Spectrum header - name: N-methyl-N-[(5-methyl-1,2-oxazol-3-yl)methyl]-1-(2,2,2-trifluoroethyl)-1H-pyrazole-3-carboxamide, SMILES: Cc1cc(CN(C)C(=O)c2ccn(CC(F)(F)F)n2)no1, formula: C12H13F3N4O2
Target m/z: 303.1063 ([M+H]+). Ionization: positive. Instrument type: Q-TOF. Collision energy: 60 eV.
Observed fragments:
79.0298 46
80.0376 39
83.0111 174
99.0359 28
108.0324 105
110.0216 22
127.0308 95
157.0214 149
177.0275 999
CCS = 162.5
